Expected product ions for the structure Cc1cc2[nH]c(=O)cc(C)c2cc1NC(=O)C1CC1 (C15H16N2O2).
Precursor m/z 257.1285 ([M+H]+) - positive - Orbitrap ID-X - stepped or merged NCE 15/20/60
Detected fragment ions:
- Tall (> 30 %): 257.1285 [C15H17N2O2+]
- Medium (5–30 %): 69.0332 [C4H5O+]	156.0678 [C10H8N2+]	161.0832	169.0758 [C11H9N2+]	170.0837 [C11H10N2+]	171.0915 [C11H11N2+]	188.0942 [C11H12N2O+]	189.1021 [C11H13N2O+]
- Short (≤ 5 %): 144.0805 [C10H10N+]	155.0600 [C10H7N2+]
